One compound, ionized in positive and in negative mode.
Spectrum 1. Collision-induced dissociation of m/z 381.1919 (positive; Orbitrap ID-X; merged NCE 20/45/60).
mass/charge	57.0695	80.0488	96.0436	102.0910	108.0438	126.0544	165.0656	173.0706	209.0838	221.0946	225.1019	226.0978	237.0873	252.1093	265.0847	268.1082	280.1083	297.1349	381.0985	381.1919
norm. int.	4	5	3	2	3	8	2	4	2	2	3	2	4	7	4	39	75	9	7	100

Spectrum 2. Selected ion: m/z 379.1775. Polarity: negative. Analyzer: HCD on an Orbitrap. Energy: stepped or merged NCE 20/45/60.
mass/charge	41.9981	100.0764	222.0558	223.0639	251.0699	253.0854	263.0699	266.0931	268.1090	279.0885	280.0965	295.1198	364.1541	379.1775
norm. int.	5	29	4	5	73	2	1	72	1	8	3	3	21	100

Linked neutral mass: 380.1846 from 381.1919 as [M+H]+, 380.1848 from 379.1775 as [M-H]-
What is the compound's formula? C21H24N4O3. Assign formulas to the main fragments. from the [M+H]+ precursor, 297.1349 C16H17N4O2+, 280.1083 C16H14N3O2+, 268.1082 C15H14N3O2+, 80.0488 C5H6N+, 57.0695 C4H9+. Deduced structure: COc1ccc(-c2cc3nc4c(c(=O)n3[nH]2)CN(C(=O)CC(C)C)CC4)cc1.
